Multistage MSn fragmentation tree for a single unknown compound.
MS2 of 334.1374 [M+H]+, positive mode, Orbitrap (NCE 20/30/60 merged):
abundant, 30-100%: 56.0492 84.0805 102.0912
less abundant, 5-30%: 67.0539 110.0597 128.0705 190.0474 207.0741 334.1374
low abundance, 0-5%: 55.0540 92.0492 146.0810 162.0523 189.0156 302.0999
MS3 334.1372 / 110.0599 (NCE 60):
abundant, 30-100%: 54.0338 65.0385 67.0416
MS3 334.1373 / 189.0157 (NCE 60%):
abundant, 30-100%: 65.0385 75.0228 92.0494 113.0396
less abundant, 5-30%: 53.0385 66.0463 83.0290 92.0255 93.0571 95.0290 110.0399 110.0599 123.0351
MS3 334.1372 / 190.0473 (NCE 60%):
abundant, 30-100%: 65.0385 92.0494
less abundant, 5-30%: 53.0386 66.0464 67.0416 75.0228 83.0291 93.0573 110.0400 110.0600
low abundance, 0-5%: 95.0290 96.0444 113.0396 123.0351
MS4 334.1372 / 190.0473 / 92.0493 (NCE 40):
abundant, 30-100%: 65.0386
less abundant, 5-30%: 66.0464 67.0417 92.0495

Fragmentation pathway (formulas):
C14H19F3N3O3+, minus C8H11F3N2O2 gives C6H8NO+
C14H19F3N3O3+, minus C6H12N2O2 gives C8H7F3NO+, minus C2HF3O gives C6H6N+
Molecular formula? C14H18F3N3O3
Best-matching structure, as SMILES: O=C(NCc1cccnc1OCC(F)(F)F)N1CCCC(O)C1
